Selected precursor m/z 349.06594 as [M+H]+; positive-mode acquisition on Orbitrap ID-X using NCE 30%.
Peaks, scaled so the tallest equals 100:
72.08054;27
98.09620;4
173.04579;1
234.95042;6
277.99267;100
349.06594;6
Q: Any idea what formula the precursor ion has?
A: C15H18BrN4O+
Q: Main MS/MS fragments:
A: 277.99267 C11H9BrN3O+, 234.95042 C9H4BrN2O+, 98.09620 C6H12N+, 72.08054 C4H10N+
Q: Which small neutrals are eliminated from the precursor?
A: C4H9N (pyrrolidine) to 277.99267
Q: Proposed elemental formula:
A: C15H17BrN4O
Q: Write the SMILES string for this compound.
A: O=C(NCCN1CCCC1)c1cc(Br)c2nccnc2c1
